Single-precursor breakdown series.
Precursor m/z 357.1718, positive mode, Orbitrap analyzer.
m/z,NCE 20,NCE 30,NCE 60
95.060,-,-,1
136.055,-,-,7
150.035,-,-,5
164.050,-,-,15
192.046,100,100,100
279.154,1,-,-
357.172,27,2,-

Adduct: [M+H]+
Formula: C19H21FN4O2
Smiles: Cn1nccc1C1CCCN(C(=O)c2cc3c(cc2F)NC(=O)CC3)C1
